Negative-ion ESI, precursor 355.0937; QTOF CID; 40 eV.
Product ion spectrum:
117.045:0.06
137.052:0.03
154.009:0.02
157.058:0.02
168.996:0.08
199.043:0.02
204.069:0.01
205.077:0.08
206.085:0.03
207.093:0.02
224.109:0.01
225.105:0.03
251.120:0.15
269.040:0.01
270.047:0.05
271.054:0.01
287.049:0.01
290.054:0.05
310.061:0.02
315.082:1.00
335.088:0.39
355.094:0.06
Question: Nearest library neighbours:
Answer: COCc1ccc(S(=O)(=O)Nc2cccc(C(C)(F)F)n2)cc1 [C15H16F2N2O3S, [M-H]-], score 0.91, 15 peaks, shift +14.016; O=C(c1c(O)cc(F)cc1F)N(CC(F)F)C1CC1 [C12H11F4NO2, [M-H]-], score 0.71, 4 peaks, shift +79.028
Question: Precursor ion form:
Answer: [M-H]-
Question: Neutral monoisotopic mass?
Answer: 356.1006
Question: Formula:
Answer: C16H18F2N2O3S
Question: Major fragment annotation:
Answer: 335.088 C16H16FN2O3S-; 315.082 C16H15N2O3S-; 168.996 C7H5O3S-
Question: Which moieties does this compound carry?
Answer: sulfonamide; benzene ring; pyridine
Question: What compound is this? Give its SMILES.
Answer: CCOCc1cccc(S(=O)(=O)Nc2cccc(C(C)(F)F)n2)c1
